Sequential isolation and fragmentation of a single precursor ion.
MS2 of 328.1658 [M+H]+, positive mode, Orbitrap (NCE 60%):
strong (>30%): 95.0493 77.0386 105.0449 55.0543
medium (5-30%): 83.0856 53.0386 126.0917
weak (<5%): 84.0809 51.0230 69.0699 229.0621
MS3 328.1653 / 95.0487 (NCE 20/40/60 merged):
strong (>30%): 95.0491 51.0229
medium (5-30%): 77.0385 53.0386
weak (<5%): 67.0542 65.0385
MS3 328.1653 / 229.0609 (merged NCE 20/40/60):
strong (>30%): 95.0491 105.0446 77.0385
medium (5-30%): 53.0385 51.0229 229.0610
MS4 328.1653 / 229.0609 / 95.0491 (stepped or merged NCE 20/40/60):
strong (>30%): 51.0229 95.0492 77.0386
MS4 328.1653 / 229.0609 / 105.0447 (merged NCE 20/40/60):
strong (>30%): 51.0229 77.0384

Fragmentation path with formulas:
C18H22N3O3+, minus C12H15N3O2 gives C6H7O+
C18H22N3O3+, minus C6H13N gives C12H9N2O3+, minus C6H2N2O2 gives C6H7O+
{"formula": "C18H21N3O3", "smiles": "COc1cc(=O)n(-c2ccccc2)nc1C(=O)N1CCC(C)CC1"}
